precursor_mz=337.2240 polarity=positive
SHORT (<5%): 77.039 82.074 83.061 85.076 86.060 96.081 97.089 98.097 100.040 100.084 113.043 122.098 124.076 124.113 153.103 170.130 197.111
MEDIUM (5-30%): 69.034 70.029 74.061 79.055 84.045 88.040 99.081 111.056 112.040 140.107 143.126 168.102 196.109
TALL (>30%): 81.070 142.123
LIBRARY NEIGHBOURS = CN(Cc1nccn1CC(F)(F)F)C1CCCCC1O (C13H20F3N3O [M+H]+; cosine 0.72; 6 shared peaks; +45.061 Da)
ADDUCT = [M+H]+
NEUTRAL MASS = 336.2161
FORMULA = C17H28N4O3
FRAGMENTS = 196.109 C9H14N3O2+; 168.102 C9H14NO2+; 142.123 C8H16NO+; 140.107 C8H14NO+; 112.040 C5H6NO2+; 99.081 C6H11O+; 81.070 C6H9+; 79.055 C6H7+
RDBE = 6
NAME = N-{3-[3-(propan-2-yl)-1,2,4-oxadiazol-5-yl]propyl}-6-oxa-9-azaspiro[4.5]decane-9-carboxamide
SMILES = CC(C)c1noc(CCCNC(=O)N2CCOC3(CCCC3)C2)n1
INSTRUMENT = Bruker timsTOF Pro 2
COLLISION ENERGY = 40 eV
CCS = 185.1
